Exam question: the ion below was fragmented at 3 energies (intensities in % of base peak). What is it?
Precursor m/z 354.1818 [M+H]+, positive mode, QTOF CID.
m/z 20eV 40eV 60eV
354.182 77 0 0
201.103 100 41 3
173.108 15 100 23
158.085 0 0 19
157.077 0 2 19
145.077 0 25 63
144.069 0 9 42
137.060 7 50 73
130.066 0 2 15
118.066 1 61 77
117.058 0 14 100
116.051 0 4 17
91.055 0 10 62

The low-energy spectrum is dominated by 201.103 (C12H13N2O+), the high-energy spectrum by 117.058 (C8H7N+).
Major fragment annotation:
201.103 C12H13N2O+; 173.108 C11H13N2+; 158.085 C10H10N2+; 157.077 C10H9N2+; 145.077 C9H9N2+; 144.069 C9H8N2+; 137.060 C8H9O2+; 130.066 C9H8N+
Give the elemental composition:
C20H23N3O3
Annotated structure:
CCc1oc(C(=O)NC2CC(=O)N(C3CC3)C2c2cccnc2)cc1C
